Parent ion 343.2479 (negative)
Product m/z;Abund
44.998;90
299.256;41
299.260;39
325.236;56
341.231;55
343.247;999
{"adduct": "[M-H]-", "candidate_formulas": "C13H29FN10 (-2.6 ppm), C19H36O5 (-3.2 ppm), C15H32F4N4 (-3.3 ppm), C23H36S (+4.1 ppm), C15H32N6O3 (+4.6 ppm); 6 CHNOPSFCl formulas within 5 ppm", "formula": "C19H36O5", "class": "Lipids and lipid-like molecules > Fatty Acyls > Fatty acids and conjugates", "smiles": "CC(C)(CCCCCC(O)CCCCCC(C)(C)C(=O)O)C(=O)O", "name": "bempedoic acid", "instrument": "Orbitrap ID-X", "collision_energy": "NCE 60"}
